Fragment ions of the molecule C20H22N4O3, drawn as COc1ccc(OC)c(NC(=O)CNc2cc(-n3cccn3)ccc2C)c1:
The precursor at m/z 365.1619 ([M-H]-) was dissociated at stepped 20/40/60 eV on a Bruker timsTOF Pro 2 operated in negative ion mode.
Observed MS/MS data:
122.0254 [50] 137.0485 [27] 149.0118 [18] 152.0721 [8] 164.0352 [7]
212.0830 [8] 365.1627 [100]
